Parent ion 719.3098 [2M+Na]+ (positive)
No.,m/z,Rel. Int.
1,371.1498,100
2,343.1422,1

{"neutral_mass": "348.1598", "formula": "C17H21FN4O3", "instrument": "Bruker timsTOF Pro 2", "collision_energy": "40 eV", "ccs": "268.6"}
